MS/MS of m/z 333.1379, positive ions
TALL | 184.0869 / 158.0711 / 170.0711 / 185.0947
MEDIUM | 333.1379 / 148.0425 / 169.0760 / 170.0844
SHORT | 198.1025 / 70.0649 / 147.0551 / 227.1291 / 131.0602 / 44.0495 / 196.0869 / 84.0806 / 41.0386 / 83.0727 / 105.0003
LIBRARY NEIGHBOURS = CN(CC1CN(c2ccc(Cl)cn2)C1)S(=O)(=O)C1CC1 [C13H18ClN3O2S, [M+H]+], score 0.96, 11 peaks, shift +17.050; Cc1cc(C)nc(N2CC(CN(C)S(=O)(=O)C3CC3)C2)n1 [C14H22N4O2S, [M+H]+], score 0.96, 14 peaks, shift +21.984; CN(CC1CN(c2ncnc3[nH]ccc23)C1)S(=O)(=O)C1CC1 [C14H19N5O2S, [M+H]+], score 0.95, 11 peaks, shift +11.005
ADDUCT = [M+H]+
FORMULA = C16H20N4O2S
FRAGMENTS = 198.1025 C12H12N3+; 185.0947 C11H11N3+; 184.0869 C11H10N3+; 170.0844 C11H10N2+; 170.0711 C10H8N3+; 169.0760 C11H9N2+; 158.0711 C9H8N3+; 148.0425 C5H10NO2S+
SMILES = c1nc2ccccc2nc1N1CC(CN(C)S(=O)(=O)C2CC2)C1
NAME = N-methyl-N-{[1-(quinoxalin-2-yl)azetidin-3-yl]methyl}cyclopropanesulfonamide
INSTRUMENT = Orbitrap ID-X
COLLISION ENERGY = NCE 45%
